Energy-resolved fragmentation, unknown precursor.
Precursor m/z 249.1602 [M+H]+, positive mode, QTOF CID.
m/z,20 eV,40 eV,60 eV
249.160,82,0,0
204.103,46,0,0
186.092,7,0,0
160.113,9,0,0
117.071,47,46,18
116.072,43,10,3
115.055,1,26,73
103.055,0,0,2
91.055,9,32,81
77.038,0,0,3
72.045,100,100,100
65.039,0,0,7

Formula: C14H20N2O2
Smiles: CN(C)C(=O)N1CCOC(Cc2ccccc2)C1
